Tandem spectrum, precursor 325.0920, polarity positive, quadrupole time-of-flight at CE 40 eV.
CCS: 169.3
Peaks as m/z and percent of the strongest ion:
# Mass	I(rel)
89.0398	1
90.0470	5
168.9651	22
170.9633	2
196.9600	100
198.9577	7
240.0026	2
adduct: [M+H]+
formula: C15H21BrN2O
smiles: Cc1ccc(C(=O)N2CCNC(C(C)C)C2)c(Br)c1
